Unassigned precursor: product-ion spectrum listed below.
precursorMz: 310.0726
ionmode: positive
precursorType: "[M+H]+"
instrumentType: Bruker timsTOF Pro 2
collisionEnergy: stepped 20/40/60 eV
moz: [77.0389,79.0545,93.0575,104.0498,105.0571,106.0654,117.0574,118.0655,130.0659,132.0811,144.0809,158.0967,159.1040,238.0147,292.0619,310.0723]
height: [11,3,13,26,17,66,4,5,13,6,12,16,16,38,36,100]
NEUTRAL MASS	309.0646
PRECURSOR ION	C12H15F3NO3S+
FORMULA	C12H14F3NO3S
SMILES	O=S(=O)(c1ccccc1N1CCC(O)CC1)C(F)(F)F
